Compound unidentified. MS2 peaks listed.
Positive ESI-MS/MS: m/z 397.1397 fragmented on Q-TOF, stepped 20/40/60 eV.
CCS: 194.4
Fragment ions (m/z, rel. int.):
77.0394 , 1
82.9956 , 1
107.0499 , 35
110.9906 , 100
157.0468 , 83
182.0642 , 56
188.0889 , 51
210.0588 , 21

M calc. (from [M+H]+): 397.1397 - 1.0073 = 396.1324 Da
Q: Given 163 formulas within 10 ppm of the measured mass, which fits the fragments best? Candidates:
C14H20N8O4S -1.0 ppm, 100%
C19H22F2N2O3S +1.3 ppm, 100%
C13H24N4O8S +2.4 ppm, 100%
Equally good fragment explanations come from C19H22F2N2O3S and C14H20N8O4S. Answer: C19H22F2N2O3S, with +1.3 ppm error and RDBE 9.
Major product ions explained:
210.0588 C10H12NO2S+, loss of C9H11F2NO
188.0889 C9H12F2NO+, loss of C10H11NO2S
157.0468 C8H7F2O+, loss of C11H16N2O2S
Assign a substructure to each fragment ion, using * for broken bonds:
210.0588 *C(=O)C(NC(=O)c1cccs1)C(C)C
188.0889 *N(C)Cc1ccc(OC(F)F)cc1
157.0468 *Cc1ccc(OC(F)F)cc1
The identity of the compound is CC(C)C(NC(=O)c1cccs1)C(=O)N(C)Cc1ccc(OC(F)F)cc1, formula C19H22F2N2O3S.
